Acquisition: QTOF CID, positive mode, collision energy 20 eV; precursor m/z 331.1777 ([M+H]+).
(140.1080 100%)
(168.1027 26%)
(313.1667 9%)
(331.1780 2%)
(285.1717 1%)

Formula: C17H22N4O3
Fragments: 313.1667 C17H21N4O2+; 168.1027 C9H14NO2+; 140.1080 C8H14NO+
Neutral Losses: H2O (water) to 313.1667
Smiles: CC(C)C(C(=O)Nc1cc(-c2ccc(C)o2)n[nH]1)N1CCCC1=O
